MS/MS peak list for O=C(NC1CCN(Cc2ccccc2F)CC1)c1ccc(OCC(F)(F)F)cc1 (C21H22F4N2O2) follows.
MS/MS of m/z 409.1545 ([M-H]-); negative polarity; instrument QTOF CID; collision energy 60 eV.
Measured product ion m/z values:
- High: 92.027 [C6H4O-]
- Mid: 68.996 [CF3-], 93.035 [C6H5O-]
Collision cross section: 208.3
